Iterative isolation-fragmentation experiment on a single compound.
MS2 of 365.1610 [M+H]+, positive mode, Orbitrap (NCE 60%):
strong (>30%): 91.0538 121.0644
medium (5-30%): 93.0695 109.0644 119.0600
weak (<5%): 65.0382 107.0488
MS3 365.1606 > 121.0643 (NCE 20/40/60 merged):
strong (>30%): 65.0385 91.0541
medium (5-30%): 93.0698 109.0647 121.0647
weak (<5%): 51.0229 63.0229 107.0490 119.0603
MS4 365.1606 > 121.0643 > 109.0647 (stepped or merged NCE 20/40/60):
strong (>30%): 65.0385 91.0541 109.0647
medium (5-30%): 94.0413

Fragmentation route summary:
C20H21N4O3+ -(C12H12N4O2)-> C8H9O+ -(C)-> C7H9O+
FORMULA	C20H20N4O3
SMILES	COc1ccccc1Cn1cnc2cc(C(=O)N3CCNC(=O)C3)ccc21
NAME	4-{1-[(2-methoxyphenyl)methyl]-1H-1,3-benzodiazole-5-carbonyl}piperazin-2-one
